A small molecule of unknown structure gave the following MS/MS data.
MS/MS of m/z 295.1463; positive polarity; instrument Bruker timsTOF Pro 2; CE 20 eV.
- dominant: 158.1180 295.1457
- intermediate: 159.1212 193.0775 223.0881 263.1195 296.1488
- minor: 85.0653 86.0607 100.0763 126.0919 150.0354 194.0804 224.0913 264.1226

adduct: [M+H]+
precursor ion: C15H20FN2O3+
diagnostic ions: 100.0763 = methylene-morpholinium
formula: C15H19FN2O3
groups: methoxy, tertiary amine, benzene ring, morpholine, aryl fluoride
smiles: COCC1(C)CN(Cc2nc3cc(F)ccc3o2)CCO1
